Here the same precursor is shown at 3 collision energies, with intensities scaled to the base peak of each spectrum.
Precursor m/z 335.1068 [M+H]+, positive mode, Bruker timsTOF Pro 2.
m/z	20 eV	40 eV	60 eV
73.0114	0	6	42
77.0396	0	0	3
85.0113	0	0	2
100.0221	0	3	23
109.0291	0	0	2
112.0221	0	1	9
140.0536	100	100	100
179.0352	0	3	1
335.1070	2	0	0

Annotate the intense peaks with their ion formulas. 140.0536 C7H10NS+, 100.0221 C4H6NS+
Proposed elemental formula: C16H18N2O4S
What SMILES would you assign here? c1ccc(OCC(=O)O)cc1C(=O)NC(C)(C)c1ncc(C)s1
